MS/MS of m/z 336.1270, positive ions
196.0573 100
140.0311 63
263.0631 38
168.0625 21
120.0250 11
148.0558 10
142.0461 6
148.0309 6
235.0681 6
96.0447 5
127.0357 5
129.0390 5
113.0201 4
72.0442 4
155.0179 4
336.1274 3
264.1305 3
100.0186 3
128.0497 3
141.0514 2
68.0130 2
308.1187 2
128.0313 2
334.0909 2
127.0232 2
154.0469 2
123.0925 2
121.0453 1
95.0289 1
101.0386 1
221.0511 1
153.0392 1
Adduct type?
[M+H]+
Neutral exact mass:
335.1194
Formulas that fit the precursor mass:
C15H15F2N5O2 (+1.0 ppm), C16H24Cl2FNO (-6.5 ppm), C17H18FNO5 (+8.4 ppm); 61 CHNOPSFCl formulas within 10 ppm
Q: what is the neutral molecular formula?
C15H15F2N5O2
Substructure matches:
amide; lactam; benzene ring; aryl fluoride
Top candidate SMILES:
CN(C)C(=O)c1cn(C2CCN(c3c(F)cccc3F)C2=O)nn1
Which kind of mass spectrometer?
Bruker timsTOF Pro 2
Collision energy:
20/40/60 eV combined
Collision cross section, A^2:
176.7
